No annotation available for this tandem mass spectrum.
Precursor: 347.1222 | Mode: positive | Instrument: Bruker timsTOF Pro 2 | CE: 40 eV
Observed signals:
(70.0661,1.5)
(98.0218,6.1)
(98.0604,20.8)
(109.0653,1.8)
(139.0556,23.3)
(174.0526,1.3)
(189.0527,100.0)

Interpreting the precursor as [M+H]+ gives M = 347.1222 - 1.0073, i.e. 346.1149 Da.
90 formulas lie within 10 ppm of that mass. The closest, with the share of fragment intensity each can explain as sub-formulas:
C8H17F3N8O2S +0.6 ppm, 100%
C16H13F3N6 -1.3 ppm, 100%
C15H17F3N2O4 +2.5 ppm, 100%
C13H14N8O4 +3.2 ppm, 100%
C17H18N2O6 -4.5 ppm, 100%
Fragment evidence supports C15H17F3N2O4 and C16H13F3N6 equally; accepted formula C15H17F3N2O4 at +2.5 ppm with RDBE 7.
With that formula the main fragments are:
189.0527 C9H8F3O+, loss of C6H10N2O3
98.0604 C5H8NO+, loss of C10H10F3NO3
98.0218 C2H3F3N+, loss of C13H15NO4
Pretty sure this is 3-({[2,2,2-trifluoro-1-(4-methoxyphenyl)ethyl]carbamoyl}amino)cyclobutane-1-carboxylic acid, C15H17F3N2O4, SMILES c1(OC)ccc(C(NC(=O)NC2CC(C(=O)O)C2)C(F)(F)F)cc1.
